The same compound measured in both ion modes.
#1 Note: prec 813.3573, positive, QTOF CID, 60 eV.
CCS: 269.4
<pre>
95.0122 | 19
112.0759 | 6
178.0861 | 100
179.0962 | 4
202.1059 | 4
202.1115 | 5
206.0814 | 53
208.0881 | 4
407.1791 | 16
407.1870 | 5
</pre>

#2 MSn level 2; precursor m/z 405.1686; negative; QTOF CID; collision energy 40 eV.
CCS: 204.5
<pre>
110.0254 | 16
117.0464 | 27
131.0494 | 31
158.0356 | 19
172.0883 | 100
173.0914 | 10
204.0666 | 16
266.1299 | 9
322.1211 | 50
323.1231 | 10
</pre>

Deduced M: 406.1750 from 813.3573 as [2M+H]+, 406.1759 from 405.1686 as [M-H]-.
formula: C21H22N6O3
fragments: from the [2M+H]+ precursor, 206.0814 C11H12NO3+, 178.0861 C10H12NO2+, 112.0759 C6H10NO+, 95.0122 C5H3O2+
smiles: O=C(Nc1cccc(-c2nnnn2C2CC2)c1)C1CCN(C(=O)c2ccco2)CC1
